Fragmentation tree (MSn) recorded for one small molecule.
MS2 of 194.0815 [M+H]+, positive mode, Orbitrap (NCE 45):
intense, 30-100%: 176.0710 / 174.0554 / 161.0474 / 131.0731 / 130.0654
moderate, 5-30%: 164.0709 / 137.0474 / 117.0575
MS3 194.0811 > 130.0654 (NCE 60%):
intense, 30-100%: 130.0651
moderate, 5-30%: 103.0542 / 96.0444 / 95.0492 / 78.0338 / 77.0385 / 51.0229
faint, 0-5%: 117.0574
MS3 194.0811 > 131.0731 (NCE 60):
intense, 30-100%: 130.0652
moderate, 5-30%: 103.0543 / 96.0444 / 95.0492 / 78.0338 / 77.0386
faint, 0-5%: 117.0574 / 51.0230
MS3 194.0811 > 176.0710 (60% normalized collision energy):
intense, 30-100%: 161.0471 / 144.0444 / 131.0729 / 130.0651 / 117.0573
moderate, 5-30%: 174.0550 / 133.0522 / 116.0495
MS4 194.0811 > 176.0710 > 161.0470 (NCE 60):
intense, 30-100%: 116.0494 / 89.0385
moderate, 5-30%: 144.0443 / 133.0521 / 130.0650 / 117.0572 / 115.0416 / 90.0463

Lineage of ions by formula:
C10H12NO3+ -(CH4O3)-> C9H8N+
C10H12NO3+ -(CH3O3)-> C9H9N+
C10H12NO3+ -(H2O)-> C10H10NO2+ -(CH3)-> C9H7NO2+
1. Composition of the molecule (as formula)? C10H11NO3
2. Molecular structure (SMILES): O=C(O)c1ccnc(C2CCCO2)c1
